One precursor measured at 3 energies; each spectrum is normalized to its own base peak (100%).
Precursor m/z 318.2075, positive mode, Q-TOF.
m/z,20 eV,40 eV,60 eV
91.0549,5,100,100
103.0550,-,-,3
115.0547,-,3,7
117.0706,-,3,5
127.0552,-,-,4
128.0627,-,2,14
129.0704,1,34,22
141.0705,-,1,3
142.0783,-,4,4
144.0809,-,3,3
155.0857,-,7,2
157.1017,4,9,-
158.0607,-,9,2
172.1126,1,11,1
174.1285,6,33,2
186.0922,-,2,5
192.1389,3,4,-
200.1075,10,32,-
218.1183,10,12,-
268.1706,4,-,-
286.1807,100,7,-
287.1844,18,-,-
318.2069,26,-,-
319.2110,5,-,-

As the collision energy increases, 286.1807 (C18H24NO2+) gives way to 91.0549 (C7H7+) as the dominant ion.
adduct	[M+H]+
fragments	286.1807 C18H24NO2+; 218.1183 C13H16NO2+; 200.1075 C13H14NO+; 174.1285 C12H16N+; 172.1126 C12H14N+; 129.0704 C10H9+; 128.0627 C10H8+; 91.0549 C7H7+
formula	C19H27NO3
smiles	COC1(CC(=O)N2CCCC(CO)(c3ccccc3)C2)CCC1
